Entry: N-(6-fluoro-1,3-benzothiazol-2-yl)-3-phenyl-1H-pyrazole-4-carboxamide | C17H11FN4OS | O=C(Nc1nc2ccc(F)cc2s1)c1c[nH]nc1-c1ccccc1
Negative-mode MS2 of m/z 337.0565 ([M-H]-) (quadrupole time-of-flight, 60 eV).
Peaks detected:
115.029:6 115.056:38 119.991:5 143.062:100 145.993:2 147.002:20 167.009:70
